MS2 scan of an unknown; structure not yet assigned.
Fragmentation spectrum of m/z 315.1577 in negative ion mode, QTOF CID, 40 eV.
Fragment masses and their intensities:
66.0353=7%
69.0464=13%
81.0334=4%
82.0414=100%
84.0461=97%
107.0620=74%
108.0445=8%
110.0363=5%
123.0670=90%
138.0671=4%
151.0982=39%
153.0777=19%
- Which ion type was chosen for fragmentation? [M-H]-
- Elemental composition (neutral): C15H20N6O2
- Structure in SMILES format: CCn1cnnc1C1CN(C(=O)Nc2ccc(C)nc2)CCO1
